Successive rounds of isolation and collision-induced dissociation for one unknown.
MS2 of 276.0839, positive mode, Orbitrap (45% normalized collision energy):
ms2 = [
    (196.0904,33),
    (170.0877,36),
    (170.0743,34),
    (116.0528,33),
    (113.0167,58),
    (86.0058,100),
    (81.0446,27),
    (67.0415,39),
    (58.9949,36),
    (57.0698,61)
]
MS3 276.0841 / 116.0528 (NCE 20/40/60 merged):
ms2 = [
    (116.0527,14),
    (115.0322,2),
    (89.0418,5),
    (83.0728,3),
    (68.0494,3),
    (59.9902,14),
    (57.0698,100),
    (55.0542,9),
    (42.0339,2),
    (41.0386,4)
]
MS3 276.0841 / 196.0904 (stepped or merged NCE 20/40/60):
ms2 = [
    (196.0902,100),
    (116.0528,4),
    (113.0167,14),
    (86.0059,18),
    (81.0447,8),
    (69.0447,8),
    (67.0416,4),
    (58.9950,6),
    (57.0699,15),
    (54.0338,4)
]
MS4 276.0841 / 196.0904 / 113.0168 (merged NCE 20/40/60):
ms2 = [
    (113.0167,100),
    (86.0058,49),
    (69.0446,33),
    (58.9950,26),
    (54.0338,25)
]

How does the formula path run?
C10H18N3O2S2+, minus CH4O2S gives C9H14N3S+
Which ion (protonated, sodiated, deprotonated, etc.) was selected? [M+H]+
Give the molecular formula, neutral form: C10H17N3O2S2
Translate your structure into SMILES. CC(C)(C)c1nsc(N2CC(S(C)(=O)=O)C2)n1
